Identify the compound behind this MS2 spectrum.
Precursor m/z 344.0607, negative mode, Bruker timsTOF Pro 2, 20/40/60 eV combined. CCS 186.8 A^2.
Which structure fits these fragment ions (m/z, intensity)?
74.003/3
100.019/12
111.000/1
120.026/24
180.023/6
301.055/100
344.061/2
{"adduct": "[M-H]-", "formula": "C17H13ClFN3O2", "smiles": "CC(NC(=O)c1ccc(F)c(C#N)c1)(C(N)=O)c1cccc(Cl)c1"}
